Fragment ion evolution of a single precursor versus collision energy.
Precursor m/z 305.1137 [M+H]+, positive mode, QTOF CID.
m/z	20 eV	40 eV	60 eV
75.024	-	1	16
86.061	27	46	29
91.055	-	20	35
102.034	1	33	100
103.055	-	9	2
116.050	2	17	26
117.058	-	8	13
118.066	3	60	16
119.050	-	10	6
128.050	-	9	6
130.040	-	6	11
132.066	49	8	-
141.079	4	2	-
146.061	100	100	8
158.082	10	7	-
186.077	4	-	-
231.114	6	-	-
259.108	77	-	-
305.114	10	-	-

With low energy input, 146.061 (C9H8NO+) is the prominent product ion; with high energy input, 102.034 (C7H4N+) is.
Question: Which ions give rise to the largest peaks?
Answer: 259.108 C14H15N2O3+, 146.061 C9H8NO+, 132.066 C5H10NO3+, 118.066 C8H8N+, 117.058 C8H7N+, 116.050 C8H6N+, 102.034 C7H4N+, 91.055 C7H7+
Question: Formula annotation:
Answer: C15H16N2O5
Question: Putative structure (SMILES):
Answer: CC(Oc1cccc(C#N)c1)C(=O)N1CCOCC1C(=O)O
